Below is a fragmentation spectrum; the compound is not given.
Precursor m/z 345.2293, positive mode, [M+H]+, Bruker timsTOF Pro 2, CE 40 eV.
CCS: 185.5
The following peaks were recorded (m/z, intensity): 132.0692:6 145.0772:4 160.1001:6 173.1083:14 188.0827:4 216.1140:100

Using [M+H]+, the arithmetic 345.2293 - 1.0073 gives 344.2220 Da for M.
Entry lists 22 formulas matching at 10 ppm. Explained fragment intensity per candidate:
C19H28N4O2 +2.3 ppm, 100%
C9H26F2N10O2 +3.5 ppm, 88%
C12H25FN10O +6.8 ppm, 84%
C17H27F3N4 +9.4 ppm, 87%
Selected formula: C19H28N4O2 (error +2.3 ppm, RDBE 8).
Main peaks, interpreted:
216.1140 C12H14N3O+, loss of C7H15NO
188.0827 C10H10N3O+, loss of C9H19NO
173.1083 C11H13N2+, loss of C8H16N2O2
160.1001 C10H12N2+, loss of C9H17N2O2
145.0772 C9H9N2+, loss of C10H20N2O2
132.0692 C8H8N2+, loss of C11H21N2O2
The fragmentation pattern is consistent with CCn1c(CCNC(=O)N2CCC(C)C(OC)C2)nc2ccccc21, formula C19H28N4O2.
